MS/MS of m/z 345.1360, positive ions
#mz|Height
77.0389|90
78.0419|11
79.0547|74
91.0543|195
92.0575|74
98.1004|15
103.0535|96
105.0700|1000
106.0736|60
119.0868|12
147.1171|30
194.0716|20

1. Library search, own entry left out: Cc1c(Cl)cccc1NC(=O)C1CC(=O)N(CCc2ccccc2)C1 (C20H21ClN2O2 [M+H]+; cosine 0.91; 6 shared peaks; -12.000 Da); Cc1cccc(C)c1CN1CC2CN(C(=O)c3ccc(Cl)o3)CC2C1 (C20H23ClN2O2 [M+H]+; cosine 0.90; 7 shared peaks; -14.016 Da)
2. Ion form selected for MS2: [M+Na]+
3. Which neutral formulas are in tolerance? C15H22N4O2S (+1.3 ppm), C13H24FN2O4P (+3.1 ppm), C12H20F2N4O4 (+4.7 ppm); 39 CHNOPSFCl formulas within 10 ppm
4. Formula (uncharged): C15H22N4O2S
5. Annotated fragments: 105.0700 C8H9+; 103.0535 C8H7+; 91.0543 C7H7+; 79.0547 C6H7+; 77.0389 C6H5+
6. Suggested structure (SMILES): CC(C)Cc1ccc(CS(=O)(=O)C(C)c2nnnn2C)cc1
7. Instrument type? Bruker timsTOF Pro 2
8. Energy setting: 60 eV
9. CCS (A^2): 185.3
